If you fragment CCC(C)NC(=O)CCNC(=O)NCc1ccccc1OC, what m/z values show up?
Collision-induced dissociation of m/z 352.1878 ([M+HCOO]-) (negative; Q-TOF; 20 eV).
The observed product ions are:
abundant (>30%): [179.082 [C9H11N2O2-], 306.182 [C16H24N3O3-], 126.093 [C7H12NO-], 143.120 [C7H15N2O-]]
Collision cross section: 185.0
